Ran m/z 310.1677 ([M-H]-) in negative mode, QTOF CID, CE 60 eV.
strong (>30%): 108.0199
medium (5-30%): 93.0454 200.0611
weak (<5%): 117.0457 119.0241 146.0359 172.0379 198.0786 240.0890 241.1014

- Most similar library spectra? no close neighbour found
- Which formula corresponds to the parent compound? C17H21N5O
- Which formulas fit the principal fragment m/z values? 198.0786 C10H8N5-, 117.0457 C7H5N2-, 108.0199 C4H2N3O-, 93.0454 C5H5N2-
- How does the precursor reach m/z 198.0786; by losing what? C7H12O
- Elucidated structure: CC(C1CC1)n1cc(NC(=O)c2ccc(NC3CC3)nc2)cn1
